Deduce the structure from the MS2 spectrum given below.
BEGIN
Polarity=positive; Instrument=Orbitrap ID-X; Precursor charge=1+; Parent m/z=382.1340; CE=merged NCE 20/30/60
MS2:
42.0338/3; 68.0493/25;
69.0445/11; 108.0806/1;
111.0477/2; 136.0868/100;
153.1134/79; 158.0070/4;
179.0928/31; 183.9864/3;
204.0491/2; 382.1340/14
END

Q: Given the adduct [M+H]+, what is the neutral mass? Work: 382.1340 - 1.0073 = 381.1267 Da.
Exam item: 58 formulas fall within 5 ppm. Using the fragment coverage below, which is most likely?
C16H20FN5O3S -1.0 ppm, 100%
C11H21ClFN9OS +1.3 ppm, 100%
C13H18F3N5O5 +1.9 ppm, 100%
Product-ion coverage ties C16H20FN5O3S with C13H18F3N5O5; formula assigned as C16H20FN5O3S (-1.0 ppm, RDBE 9).
Fragment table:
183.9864 C7H3FNO2S+, loss of C9H18N4O
179.0928 C8H11N4O+, loss of C8H10FNO2S
158.0070 C6H5FNOS+, loss of C10H16N4O2
153.1134 C7H13N4+, loss of C9H8FNO3S
136.0868 C7H10N3+, loss of C9H11FN2O3S
69.0445 C3H5N2+, loss of C13H16FN3O3S
68.0493 C4H6N+, loss of C12H15FN4O3S
Fragment-to-structure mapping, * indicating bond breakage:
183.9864 *CS(=O)(=O)c1cc(F)ccc1N*
179.0928 *C(=O)NC1CCCn2nc(C)nc21
153.1134 *NC1CCCn2nc(C)nc21
136.0868 *C1CCCn2nc(C)nc21
Output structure n1c(C)nc2n1CCCC2NC(=O)Nc1ccc(F)cc1S(=O)(=O)CC, formula C16H20FN5O3S.
